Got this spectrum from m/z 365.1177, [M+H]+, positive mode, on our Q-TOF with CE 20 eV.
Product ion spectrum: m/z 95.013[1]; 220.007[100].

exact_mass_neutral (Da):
364.1093
Annotated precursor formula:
C17H21N2O5S+
Which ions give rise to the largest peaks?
220.007 C10H6NO3S+
Calculated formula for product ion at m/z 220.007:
C10H6NO3S+
How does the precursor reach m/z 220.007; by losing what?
C7H15NO2
Formula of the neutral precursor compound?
C17H20N2O5S
What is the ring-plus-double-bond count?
9
Which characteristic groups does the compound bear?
ester, amide, methoxy, furan, thiophene
Connectivity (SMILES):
COC(=O)C(CC(C)C)NC(=O)c1ccc(NC(=O)c2ccco2)s1
